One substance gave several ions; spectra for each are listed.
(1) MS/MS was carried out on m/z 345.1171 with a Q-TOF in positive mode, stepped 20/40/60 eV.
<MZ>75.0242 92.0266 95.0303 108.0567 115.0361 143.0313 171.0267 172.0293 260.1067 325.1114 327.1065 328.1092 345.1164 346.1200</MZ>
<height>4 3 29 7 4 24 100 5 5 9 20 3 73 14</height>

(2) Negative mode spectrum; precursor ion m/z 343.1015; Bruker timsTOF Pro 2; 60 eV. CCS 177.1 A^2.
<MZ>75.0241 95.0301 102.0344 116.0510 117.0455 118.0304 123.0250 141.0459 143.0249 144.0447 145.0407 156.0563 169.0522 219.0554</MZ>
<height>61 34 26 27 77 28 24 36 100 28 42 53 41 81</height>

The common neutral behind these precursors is 344.1098 from 345.1171 as [M+H]+; 344.1088 from 343.1015 as [M-H]-.
- Identify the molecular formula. C17H14F2N4O2
- Fragment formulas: from the [M-H]- precursor, 169.0522 C9H5N4-; 156.0563 C9H6N3-; 141.0459 C9H5N2-; 95.0301 C6H4F-; 75.0241 C6H3-
- Please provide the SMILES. Cn1cnnc1-c1ccccc1NC(=O)c1cccc(OC(F)F)c1
- Name: 3-(difluoromethoxy)-N-[2-(4-methyl-4H-1,2,4-triazol-3-yl)phenyl]benzamide
